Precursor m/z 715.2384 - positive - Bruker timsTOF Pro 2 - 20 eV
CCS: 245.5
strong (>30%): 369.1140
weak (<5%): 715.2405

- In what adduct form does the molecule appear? [2M+Na]+
- Based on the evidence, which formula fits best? C17H16F2N4O2
- Unsaturation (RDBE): 11
